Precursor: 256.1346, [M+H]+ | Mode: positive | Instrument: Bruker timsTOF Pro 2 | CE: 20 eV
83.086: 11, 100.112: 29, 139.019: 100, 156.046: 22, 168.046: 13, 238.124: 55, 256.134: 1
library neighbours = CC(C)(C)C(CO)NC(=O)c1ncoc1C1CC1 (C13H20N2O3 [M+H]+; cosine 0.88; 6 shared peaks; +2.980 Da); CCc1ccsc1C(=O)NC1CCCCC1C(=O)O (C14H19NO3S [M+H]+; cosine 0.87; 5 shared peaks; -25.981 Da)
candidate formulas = C13H18FNO3 (+1.0 ppm), C9H17N7S (+2.8 ppm), C8H22ClN5S (-4.4 ppm), C13H21NO2S (-7.7 ppm); 15 CHNOPSFCl formulas within 10 ppm
formula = C13H18FNO3
smiles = CC(C)C(O)CCNC(=O)c1c(O)cccc1F
